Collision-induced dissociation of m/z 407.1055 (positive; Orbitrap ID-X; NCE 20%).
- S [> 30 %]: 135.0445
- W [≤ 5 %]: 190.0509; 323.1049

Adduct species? [M+H]+. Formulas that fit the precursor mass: C15H13ClF2N10 (+0.2 ppm), C22H18N2O4S (-1.2 ppm), C19H16F2N2O6 (+1.4 ppm), C15H20F6N2S2 (+2.5 ppm), C16H24Cl2N4O2S (-3.6 ppm); 109 CHNOPSFCl formulas within 5 ppm. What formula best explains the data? C22H18N2O4S. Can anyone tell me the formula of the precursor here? C22H19N2O4S+. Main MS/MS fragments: 135.0445 C8H7O2+. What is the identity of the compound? 4-[(2H-1,3-BENZODIOXOL-5-YL)METHYL]-1-PHENYL-3-(THIOPHEN-2-YL)PIPERAZINE-2,5-DIONE. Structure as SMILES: O=C1C(c2cccs2)N(Cc2ccc3c(c2)OCO3)C(=O)CN1c1ccccc1.
